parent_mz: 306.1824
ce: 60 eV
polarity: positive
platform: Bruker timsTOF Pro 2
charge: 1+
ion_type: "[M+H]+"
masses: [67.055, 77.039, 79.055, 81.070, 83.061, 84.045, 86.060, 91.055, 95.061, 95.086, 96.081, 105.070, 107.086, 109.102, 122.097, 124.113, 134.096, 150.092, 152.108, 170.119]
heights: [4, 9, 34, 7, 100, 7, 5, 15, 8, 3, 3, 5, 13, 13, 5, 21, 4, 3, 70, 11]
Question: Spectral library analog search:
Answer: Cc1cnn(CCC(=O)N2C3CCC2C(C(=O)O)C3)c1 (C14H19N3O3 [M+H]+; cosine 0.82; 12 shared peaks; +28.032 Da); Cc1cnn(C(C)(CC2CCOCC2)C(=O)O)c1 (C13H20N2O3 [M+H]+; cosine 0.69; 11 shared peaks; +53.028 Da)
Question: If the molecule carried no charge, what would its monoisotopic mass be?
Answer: 305.1739
Question: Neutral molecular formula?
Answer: C16H23N3O3
Question: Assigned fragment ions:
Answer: 152.108 C9H14NO+, 124.113 C8H14N+, 91.055 C7H7+, 83.061 C4H7N2+, 79.055 C6H7+
Question: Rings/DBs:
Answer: 7
Question: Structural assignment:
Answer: Cc1cnn(CCC(=O)N2CCC(C(=O)O)C3CCCC32)c1
